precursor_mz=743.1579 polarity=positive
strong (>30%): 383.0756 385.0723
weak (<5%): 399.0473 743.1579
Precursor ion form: [2M+Na]+. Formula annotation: C16H16ClF3N2O2. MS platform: Bruker timsTOF Pro 2. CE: 20 eV. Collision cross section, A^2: 245.5.
